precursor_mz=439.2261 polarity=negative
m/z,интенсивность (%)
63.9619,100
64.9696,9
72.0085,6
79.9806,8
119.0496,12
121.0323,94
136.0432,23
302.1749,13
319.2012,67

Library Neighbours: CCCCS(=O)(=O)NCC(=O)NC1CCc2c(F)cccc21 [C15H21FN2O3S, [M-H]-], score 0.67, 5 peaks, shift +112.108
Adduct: [M-H]-
Formula: C22H36N2O5S
Smiles: CCCCS(=O)(=O)NC(Cc1ccc(OCCCCC2CCNCC2)cc1)C(=O)O
Name: tirofiban
Instrument: Orbitrap ID-X
Collision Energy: 45% (normalized)
